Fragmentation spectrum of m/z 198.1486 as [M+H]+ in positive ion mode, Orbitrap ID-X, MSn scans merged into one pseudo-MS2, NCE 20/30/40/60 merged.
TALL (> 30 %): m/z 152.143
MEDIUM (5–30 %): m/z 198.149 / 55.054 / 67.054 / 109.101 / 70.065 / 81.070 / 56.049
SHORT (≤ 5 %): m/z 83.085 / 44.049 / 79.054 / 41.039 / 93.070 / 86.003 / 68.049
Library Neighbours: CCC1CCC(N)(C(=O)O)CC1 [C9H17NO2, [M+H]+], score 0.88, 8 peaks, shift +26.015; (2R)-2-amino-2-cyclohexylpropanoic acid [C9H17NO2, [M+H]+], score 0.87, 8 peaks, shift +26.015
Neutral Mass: 197.1416
Candidate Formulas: C11H19NO2 (-1.3 ppm)
Formula: C11H19NO2
Neutral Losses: CH2O2 (formic acid (or H2O + CO)) to 152.143
Rdbe: 3
Smiles: O=C(O)C1CC(C2CCCCC2)CN1
Name: trans-4-Cyclohexyl-L-proline
